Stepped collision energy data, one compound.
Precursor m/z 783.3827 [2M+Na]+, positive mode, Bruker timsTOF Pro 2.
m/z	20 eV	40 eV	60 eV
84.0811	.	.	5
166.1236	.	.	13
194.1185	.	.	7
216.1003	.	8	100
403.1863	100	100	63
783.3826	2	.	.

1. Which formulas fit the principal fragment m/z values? 403.1863 C20H24N6NaO2+; 166.1236 C10H16NO+
2. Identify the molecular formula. C20H24N6O2
3. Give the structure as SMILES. Cc1cc(C)n2ncc(-c3noc(C4CCCCN4C(=O)C4CC4C)n3)c2n1
